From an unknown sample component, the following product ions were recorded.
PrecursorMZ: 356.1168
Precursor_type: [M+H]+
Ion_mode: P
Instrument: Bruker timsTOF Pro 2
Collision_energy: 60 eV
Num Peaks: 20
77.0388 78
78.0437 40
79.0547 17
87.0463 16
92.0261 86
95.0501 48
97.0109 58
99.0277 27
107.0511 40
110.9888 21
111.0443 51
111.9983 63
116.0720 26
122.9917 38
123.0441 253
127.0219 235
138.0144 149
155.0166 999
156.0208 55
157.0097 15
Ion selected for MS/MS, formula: C16H22NO6S+
Proposed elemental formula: C16H21NO6S
Ring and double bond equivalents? 7
Substructures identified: carboxylic acid, amide, methoxy, benzene ring, pyrrolidine
Structure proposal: COc1ccc(S(=O)(=O)CC(C)C(=O)N2CCC(C(=O)O)C2)cc1
Compound: 1-[3-(4-methoxybenzenesulfonyl)-2-methylpropanoyl]pyrrolidine-3-carboxylic acid
